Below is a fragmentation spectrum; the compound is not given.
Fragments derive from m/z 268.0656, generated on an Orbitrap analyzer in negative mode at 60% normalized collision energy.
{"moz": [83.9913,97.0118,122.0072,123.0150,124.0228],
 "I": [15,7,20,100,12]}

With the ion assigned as [M-H]-, the free molecule has mass 268.0656 + 1.0073 = 269.0729.
Only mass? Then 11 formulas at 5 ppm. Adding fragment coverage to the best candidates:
C9H16FNO5S -1.7 ppm, 87%
C13H11N5S -2.4 ppm, 100%
C12H15NO4S +2.6 ppm, 100%
C10H17F2NOS2 +3.4 ppm, 87%
Fragment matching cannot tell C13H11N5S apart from C12H15NO4S; the correct formula is C12H15NO4S (+2.6 ppm, RDBE 6).
Diagnostic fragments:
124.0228 C6H6NS-, loss of C6H8O4
123.0150 C6H5NS-, loss of C6H9O4
122.0072 C6H4NS-, loss of C6H10O4
97.0118 C5H5S-, loss of C7H9NO4
Which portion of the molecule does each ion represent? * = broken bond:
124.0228 *c1cc2c(s1)CCN2*
123.0150 *c1cc2c(s1)CCN2*
122.0072 *c1cc2c(s1)CCN2*
Verdict: CC(C)(C)OC(=O)N1CCc2sc(C(=O)O)cc21 (formula C12H15NO4S).
